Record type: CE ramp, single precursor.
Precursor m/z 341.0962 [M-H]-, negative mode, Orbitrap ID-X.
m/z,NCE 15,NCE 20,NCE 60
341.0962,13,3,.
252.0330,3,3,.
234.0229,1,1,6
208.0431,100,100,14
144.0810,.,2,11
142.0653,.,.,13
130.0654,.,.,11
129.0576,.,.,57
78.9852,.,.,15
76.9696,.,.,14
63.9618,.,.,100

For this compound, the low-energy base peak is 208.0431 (C10H10NO2S-) and the high-energy base peak is 63.9618 (O2S-).
1. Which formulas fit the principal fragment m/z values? 208.0431 C10H10NO2S-, 130.0654 C9H8N-, 129.0576 C9H7N-, 78.9852 CH3O2S-, 76.9696 CHO2S-, 63.9618 O2S-
2. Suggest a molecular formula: C18H18N2O3S
3. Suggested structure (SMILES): Cc1ccc(NC(=O)CS(=O)(=O)c2cn(C)c3ccccc23)cc1
